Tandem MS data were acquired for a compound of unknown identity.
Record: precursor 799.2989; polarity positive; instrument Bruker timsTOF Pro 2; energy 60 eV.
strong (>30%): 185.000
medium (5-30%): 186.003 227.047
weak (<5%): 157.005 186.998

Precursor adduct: [2M+H]+. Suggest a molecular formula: C19H26ClNO6. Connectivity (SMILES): N(CCC(=O)O)(C(=O)c1cc(Cl)c(OC(C)C)c(OC)c1)C1CCOCC1. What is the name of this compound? 3-{1-[3-chloro-5-methoxy-4-(propan-2-yloxy)phenyl]-N-(oxan-4-yl)formamido}propanoic acid.
